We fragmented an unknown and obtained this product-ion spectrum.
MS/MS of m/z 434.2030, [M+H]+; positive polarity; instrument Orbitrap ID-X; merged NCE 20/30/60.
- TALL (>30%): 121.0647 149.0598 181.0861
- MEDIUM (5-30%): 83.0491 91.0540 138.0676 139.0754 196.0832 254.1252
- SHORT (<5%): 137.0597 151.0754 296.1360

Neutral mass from [M+H]+: 434.2030 - 1.0073 = 433.1957 Da.
The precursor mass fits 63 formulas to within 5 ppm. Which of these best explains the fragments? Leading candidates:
C20H35NO5S2 +0.1 ppm, 100%
C18H29F2N5O3S -0.4 ppm, 100%
C20H27N5O6 -0.9 ppm, 100%
Tie-break: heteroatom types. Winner C20H27N5O6 (-0.9 ppm, RDBE 10); runner-up C20H35NO5S2 needs more element kinds.
Taking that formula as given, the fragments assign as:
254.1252 C10H16N5O3+, loss of C10H12O3
196.0832 C7H10N5O2+, loss of C13H18O4
181.0861 C10H13O3+, loss of C10H15N5O3
149.0598 C9H9O2+, loss of C11H19N5O4
138.0676 C8H10O2+, loss of C12H18N5O4
121.0647 C8H9O+, loss of C12H19N5O5
91.0540 C7H7+, loss of C13H21N5O6; benzyl/tropylium
Thus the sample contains Sdz mks 492 (C20H27N5O6), drawn as COCCn1c(NC(CO)c2ccc(OC)c(OC)c2)nc2c1c(=O)n(C)c(=O)n2C.
